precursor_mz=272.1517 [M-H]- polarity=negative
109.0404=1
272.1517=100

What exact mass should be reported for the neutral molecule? 273.1590. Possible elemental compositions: C14H19N5O (+0.1 ppm), C6H21ClFN9 (-1.0 ppm), C14H27NS2 (+1.8 ppm), C9H19F4N5 (+4.8 ppm), C13H23NO5 (+5.0 ppm); 6 CHNOPSFCl formulas within 5 ppm. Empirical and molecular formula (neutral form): C14H19N5O. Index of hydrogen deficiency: 8. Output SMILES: Cc1cc(=O)[nH]c(CNc2cc(CC(C)C)ncn2)n1. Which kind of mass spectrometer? Orbitrap ID-X. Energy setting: 20% (normalized).
